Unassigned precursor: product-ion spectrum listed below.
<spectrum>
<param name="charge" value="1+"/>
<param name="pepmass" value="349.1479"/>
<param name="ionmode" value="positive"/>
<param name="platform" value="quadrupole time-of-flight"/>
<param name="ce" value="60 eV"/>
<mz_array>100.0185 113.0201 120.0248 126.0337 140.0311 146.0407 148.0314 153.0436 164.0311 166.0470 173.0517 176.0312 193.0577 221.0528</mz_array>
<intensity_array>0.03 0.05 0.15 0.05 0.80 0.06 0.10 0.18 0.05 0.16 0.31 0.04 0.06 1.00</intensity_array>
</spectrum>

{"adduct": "[M+H]+", "formula": "C17H18F2N4O2", "smiles": "Cc1cn(-c2c(F)cccc2F)nc1C(=O)NC1CCC(C(N)=O)C1"}
